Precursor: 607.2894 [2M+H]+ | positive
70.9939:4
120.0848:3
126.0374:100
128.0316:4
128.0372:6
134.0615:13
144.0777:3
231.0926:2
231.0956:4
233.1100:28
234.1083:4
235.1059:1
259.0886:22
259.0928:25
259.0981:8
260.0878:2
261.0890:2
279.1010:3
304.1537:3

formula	C16H21N3OS
fragments	259.0886 C14H15N2OS+; 233.1100 C13H17N2S+; 134.0615 C8H8NO+; 128.0372 C8H4N2+; 126.0374 C6H8NS+
smiles	CCNC(=O)c1ccc(NCc2csc(CC)n2)c(C)c1
instrument	Bruker timsTOF Pro 2
collision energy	60 eV
